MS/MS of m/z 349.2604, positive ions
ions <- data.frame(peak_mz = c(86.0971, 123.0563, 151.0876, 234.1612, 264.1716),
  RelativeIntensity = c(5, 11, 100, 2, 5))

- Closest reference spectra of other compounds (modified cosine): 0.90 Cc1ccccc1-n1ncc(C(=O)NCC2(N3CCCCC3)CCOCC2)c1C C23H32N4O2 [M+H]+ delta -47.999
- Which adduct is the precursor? [M+H]+
- Candidate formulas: C12H32N10S (-0.3 ppm), C19H32N4O2 (+1.7 ppm), C19H40OS2 (+3.1 ppm), C16H36N4O2S (-8.0 ppm), C24H32N2 (-9.8 ppm); 15 CHNOPSFCl formulas within 10 ppm
- Elemental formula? C19H32N4O2
- Predicted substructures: amide, tertiary amine, piperidine, pyrazole
- Give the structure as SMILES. C(C)n1nc(C)c(C(=O)NCC2(N3CCCCC3)CCOCC2)c1C
- Which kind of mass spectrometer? Bruker timsTOF Pro 2
- Which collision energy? 40 eV
- Collision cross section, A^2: 187.3
